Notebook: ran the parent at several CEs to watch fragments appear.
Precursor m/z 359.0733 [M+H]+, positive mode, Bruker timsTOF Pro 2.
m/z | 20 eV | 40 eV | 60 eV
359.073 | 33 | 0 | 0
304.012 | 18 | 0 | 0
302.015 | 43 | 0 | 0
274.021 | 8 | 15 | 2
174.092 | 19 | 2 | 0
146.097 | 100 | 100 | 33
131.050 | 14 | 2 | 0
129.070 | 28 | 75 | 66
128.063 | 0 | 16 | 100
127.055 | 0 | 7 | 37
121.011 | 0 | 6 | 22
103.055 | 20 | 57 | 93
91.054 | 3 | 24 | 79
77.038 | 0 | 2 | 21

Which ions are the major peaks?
302.015 C14H9ClN3OS+; 274.021 C13H9ClN3S+; 174.092 C11H12NO+; 146.097 C10H12N+; 131.050 C9H7O+; 121.011 C7H5S+; 103.055 C8H7+; 91.054 C7H7+
Empirical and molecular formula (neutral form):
C17H15ClN4OS
Annotated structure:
O=C(NC1CC1)C(Sc1nc2ncc(Cl)cc2[nH]1)c1ccccc1
